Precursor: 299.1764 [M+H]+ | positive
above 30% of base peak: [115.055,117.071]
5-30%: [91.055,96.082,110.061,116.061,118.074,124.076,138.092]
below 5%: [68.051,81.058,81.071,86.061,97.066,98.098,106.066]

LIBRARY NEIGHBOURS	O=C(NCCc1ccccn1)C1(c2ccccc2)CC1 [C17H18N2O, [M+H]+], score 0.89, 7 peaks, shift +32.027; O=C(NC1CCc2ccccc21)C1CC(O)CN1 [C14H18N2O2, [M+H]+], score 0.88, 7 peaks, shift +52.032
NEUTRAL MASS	298.1681
FORMULA	C18H22N2O2
GROUPS	amide, benzene ring
SMILES	Cc1noc(C)c1CC(C)C(=O)NC1Cc2ccccc2C1
INSTRUMENT	Bruker timsTOF Pro 2
COLLISION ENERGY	40 eV
